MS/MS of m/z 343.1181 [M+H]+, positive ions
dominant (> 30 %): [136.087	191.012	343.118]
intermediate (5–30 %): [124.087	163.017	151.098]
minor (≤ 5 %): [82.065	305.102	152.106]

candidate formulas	C17H18ClF3N2 (-0.7 ppm), C15H14F4N4O (+1.3 ppm), C10H12F2N10O2 (-1.3 ppm), C10H17F3N6O2S (+6.6 ppm), C14H24F2O3S2 (-7.8 ppm); 84 CHNOPSFCl formulas within 10 ppm
formula	C15H14F4N4O
precursor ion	C15H15F4N4O+
groups	amide; benzene ring; trifluoromethyl; aryl fluoride
smiles	O=C(NCc1nnc2n1CCCC2)c1ccc(C(F)(F)F)c(F)c1
instrument	Bruker timsTOF Pro 2
collision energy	40 eV
ccs	180.8
